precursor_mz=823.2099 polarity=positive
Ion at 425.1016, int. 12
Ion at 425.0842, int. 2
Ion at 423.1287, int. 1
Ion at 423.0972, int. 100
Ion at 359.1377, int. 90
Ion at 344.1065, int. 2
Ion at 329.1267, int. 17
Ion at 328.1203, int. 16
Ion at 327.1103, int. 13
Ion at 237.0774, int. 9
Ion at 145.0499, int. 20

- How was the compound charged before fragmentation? [2M+Na]+
- Formula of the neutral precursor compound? C20H20N2O5S
- Functional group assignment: amide, methoxy, aniline nitrogen, sulfonamide, benzene ring, furan
- Please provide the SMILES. S(=O)(=O)(Nc1ccccc1OC)c1cc(C(=O)NCc2ccco2)ccc1C
- Instrument: Bruker timsTOF Pro 2
- CE: 60 eV
- CCS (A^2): 260.8
